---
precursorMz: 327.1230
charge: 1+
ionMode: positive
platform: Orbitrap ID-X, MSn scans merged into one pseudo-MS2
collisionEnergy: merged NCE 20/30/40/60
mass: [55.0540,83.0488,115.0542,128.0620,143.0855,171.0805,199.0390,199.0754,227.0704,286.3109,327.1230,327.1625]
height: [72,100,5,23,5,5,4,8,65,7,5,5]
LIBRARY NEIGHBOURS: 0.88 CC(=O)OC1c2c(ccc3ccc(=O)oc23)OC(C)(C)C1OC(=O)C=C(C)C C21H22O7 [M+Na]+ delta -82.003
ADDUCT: [M+H-H2O]+
CANDIDATE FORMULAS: C11H22ClFN4O5 (0.0 ppm), C19H20O6 (+0.9 ppm), C12H17F5N4O2 (-2.6 ppm), C13H21N4O5P (+3.9 ppm), C14H29ClO3S2 (+4.7 ppm); 39 CHNOPSFCl formulas within 5 ppm
FORMULA: C19H20O6
FRAGMENTS: 227.0704 C14H11O3+, 199.0754 C13H11O2+, 115.0542 C9H7+, 83.0488 C5H7O+, 55.0540 C4H7+
NP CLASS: Shikimates and Phenylpropanoids; Coumarins
GROUPS: ester, alcohol, benzene ring
SMILES: CC=C(C)C(=O)OC1c2c(ccc3ccc(=O)oc23)OC(C)(C)C1O
NAME: Qianhucoumarin A
